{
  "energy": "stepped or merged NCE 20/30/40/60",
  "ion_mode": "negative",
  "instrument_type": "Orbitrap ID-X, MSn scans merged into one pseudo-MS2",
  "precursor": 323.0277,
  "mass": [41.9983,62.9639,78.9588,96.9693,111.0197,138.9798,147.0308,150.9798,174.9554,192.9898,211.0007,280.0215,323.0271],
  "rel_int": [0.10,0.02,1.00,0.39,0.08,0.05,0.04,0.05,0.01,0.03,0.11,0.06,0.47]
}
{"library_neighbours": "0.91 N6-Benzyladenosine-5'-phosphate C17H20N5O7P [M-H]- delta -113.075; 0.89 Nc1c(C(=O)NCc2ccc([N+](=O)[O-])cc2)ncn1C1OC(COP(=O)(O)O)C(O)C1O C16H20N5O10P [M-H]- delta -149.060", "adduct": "[M-H]-", "candidate_formulas": "C8H8F3N6O3P (+0.7 ppm), C10H12ClF2N4O2P (-1.5 ppm), C9H13N2O9P (-2.7 ppm), C20H5FN2O2 (+4.5 ppm); 58 CHNOPSFCl formulas within 5 ppm", "formula": "C9H13N2O9P", "fragments": "211.0007 C5H8O7P-; 111.0197 C4H3N2O2-; 96.9693 H2O4P-; 78.9588 O3P-; 41.9983 CNO-", "np_class": "Carbohydrates; Nucleosides; Pyrimidine nucleos(t)ides", "smiles": "O=c1ccn(C2OC(COP(=O)(O)O)C(O)C2O)c(=O)[nH]1", "name": "Uridine 5'-monophosphate", "reported_from": "Homo sapiens, Caenorhabditis elegans, Escherichia coli"}
